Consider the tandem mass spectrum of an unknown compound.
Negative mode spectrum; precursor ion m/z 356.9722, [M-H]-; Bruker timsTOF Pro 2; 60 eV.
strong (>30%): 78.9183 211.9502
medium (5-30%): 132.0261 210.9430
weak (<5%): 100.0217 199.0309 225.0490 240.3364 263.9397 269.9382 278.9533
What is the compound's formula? C13H12BrFN2O2S
Structure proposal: O=C(c1cc2c(F)cc(Br)cc2[nH]1)N1CCS(=O)CC1
Name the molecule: 4-(6-bromo-4-fluoro-1H-indole-2-carbonyl)-1lambda4-thiomorpholin-1-one
